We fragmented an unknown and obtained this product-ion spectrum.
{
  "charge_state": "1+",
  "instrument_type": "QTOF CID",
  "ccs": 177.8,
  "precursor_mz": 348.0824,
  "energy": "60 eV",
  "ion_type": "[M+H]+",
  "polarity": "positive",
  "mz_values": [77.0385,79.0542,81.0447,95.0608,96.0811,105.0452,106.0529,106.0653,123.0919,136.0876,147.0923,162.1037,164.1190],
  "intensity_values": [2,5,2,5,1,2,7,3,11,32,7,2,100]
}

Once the [M+H]+ adduct is accounted for, M = 348.0824 - 1.0073 = 347.0751 Da.
Allowing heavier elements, C15H18BrN5 fits at +1.6 ppm (RDBE 9).
My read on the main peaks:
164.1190 C9H14N3+, loss of C6H5BrN2
147.0923 C9H11N2+, loss of C6H8BrN3
136.0876 C7H10N3+, loss of C8H9BrN2
106.0529 C6H6N2+, loss of C9H13BrN3
95.0608 C5H7N2+, loss of C10H12BrN3
What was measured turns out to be Cc1nc2c(c(NCc3cc(Br)cnc3N)n1)CCCC2, i.e. C15H18BrN5.
